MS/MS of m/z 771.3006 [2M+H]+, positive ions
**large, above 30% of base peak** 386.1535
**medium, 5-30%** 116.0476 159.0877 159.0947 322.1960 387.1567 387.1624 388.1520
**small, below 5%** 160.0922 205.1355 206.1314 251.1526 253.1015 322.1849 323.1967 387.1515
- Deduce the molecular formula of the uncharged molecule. C20H23N3O3S
- Assign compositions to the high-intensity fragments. 386.1535 C20H24N3O3S+, 116.0476 C8H6N+
- SMILES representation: Cc1cc(C)c(NC(=O)CN(C)S(=O)(=O)Cc2ccc(C#N)cc2)c(C)c1
- Which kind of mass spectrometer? Bruker timsTOF Pro 2
- Collision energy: stepped 20/40/60 eV
- Collision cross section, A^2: 265.3
